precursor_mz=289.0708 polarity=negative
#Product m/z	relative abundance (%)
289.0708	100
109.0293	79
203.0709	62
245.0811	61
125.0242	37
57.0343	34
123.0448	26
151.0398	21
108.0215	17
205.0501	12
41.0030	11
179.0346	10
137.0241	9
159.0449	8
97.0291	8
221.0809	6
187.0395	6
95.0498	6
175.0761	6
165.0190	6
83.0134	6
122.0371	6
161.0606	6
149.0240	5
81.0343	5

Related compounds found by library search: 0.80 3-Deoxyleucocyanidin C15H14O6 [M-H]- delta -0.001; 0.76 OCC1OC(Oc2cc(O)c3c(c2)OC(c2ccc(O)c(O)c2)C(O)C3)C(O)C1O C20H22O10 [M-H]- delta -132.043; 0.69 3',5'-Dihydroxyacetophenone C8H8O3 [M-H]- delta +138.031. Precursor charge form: [M-H]-. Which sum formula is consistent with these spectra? C15H14O6. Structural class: Flavonoids / Flavans. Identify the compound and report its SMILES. Oc1cc(O)c2c(c1)OC(c1ccc(O)c(O)c1)C(O)C2. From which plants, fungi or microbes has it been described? Camellia sinensis, Vitis vinifera, Malus pumila, Malus domestica and 506 more. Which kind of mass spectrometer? Orbitrap ID-X, MSn scans merged into one pseudo-MS2. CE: NCE 20/30/40/60 merged.
